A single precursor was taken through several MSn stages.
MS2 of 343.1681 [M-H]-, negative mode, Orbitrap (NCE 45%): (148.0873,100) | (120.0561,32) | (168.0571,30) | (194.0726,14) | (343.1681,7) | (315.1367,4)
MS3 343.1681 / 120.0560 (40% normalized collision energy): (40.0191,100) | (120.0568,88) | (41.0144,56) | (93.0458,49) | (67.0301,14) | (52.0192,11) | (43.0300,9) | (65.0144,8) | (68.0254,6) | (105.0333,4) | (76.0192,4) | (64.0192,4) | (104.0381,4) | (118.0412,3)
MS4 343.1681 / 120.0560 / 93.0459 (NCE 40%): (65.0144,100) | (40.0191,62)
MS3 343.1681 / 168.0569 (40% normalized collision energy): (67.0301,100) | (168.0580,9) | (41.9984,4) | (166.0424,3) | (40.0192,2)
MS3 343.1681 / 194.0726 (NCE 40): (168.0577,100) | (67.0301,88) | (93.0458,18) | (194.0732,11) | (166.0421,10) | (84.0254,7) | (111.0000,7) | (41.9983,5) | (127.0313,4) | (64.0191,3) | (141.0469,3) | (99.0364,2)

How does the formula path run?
C17H20FN6O-, minus C11H14FN3O gives C6H6N3-, minus CHN gives C5H5N2-
Question: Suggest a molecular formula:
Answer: C17H21FN6O
Question: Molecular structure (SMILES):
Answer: Cc1nc(N2CCN(c3cc(C4CCC4)ncn3)CC2)[nH]c(=O)c1F
Question: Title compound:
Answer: 2-[4-(6-cyclobutylpyrimidin-4-yl)piperazin-1-yl]-5-fluoro-6-methyl-3,4-dihydropyrimidin-4-one
